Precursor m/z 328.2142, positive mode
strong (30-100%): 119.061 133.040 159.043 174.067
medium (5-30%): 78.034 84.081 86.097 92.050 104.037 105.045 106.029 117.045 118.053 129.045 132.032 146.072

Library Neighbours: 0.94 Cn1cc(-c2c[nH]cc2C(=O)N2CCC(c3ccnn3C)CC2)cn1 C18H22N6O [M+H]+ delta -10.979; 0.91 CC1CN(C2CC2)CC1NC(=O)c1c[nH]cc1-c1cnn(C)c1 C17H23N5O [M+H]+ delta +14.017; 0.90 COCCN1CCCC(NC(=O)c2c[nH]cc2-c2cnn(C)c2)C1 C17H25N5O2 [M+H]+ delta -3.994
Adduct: [M+H]+
Formula: C18H25N5O
Groups: amide, tertiary amine, pyrazole
Smiles: C1CC1N1CCN(C(=O)c2c[nH]cc2-c2cnn(C)c2)CC(C)C1
Instrument: Bruker timsTOF Pro 2
Collision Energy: 60 eV
Ccs: 172.4
